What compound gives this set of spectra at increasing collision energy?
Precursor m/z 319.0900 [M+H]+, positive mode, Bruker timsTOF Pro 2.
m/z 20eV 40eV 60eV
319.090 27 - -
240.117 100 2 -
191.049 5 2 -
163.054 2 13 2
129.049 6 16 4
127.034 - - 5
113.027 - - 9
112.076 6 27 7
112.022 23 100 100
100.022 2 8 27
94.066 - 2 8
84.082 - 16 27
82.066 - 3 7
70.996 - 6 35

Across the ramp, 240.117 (C11H18N3OS+) is the base peak at the low end and 112.022 (C5H6NS+) at the high end.
Product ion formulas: 240.117 C11H18N3OS+; 163.054 C5H11N2O2S+; 129.049 C5H9N2S+; 112.076 C6H10NO+; 112.022 C5H6NS+; 100.022 C4H6NS+; 84.082 C5H10N+. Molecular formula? C11H18N4O3S2. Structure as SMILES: c1nc(C)sc1CNC(=O)C1CCN(S(N)(=O)=O)CC1.
